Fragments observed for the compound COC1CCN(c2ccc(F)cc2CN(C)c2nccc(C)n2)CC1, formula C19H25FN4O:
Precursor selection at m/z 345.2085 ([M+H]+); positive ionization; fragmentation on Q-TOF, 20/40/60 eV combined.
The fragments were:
up to 5% | 345.209 [C19H26FN4O+], 135.049 [C8H6FN+], 188.087 [C12H11FN+], 162.072 [C10H9FN+], 136.088, 174.072 [C11H9FN+]
5 to 30% | 109.045 [C7H6F+], 149.064 [C9H8FN+], 148.056 [C9H7FN+], 124.056 [C7H7FN+], 175.079 [C11H10FN+]
over 30% | 190.103 [C12H13FN+], 222.130 [C13H17FNO+], 136.056 [C8H7FN+], 164.088 [C10H11FN+]
